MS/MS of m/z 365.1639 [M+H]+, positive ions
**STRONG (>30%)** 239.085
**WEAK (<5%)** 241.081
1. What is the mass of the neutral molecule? 364.1569
2. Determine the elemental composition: C17H24N4O3S
3. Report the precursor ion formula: C17H25N4O3S+
4. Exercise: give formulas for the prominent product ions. 239.085 C11H15N2O2S+
5. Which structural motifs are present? aniline nitrogen, sulfonamide, benzene ring
6. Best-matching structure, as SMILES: CCCCc1noc(CN2CCc3ccc(S(=O)(=O)NCC)cc32)n1
7. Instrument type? Bruker timsTOF Pro 2
8. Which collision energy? 20 eV
9. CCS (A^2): 182.2
